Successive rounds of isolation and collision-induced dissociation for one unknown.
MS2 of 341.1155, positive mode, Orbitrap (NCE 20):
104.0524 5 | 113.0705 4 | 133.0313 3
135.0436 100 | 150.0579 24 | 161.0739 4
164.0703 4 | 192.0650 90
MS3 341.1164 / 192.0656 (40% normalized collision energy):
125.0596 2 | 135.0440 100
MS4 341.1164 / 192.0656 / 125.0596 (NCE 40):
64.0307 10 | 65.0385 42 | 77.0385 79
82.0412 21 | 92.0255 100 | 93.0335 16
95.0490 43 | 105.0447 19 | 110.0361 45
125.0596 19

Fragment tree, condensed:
C15H21N2O5S+, minus C5H11NO2S gives C10H10NO3+
ADDUCT	[M+H]+
FORMULA	C15H20N2O5S
SMILES	COc1ccc(C(=O)NCC(=O)NC(CCSC)C(=O)O)cc1
